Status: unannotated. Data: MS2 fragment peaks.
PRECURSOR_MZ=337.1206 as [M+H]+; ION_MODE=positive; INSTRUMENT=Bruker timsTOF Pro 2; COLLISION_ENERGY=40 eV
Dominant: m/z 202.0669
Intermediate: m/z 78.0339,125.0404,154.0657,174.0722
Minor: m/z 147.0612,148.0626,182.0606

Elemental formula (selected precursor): C17H14FN6O+. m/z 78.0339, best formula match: C5H4N+. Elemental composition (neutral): C17H13FN6O. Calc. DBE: 14. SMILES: c1nc2ncnc(NCc3ccc(Oc4cccnc4)c(F)c3)c2[nH]1.
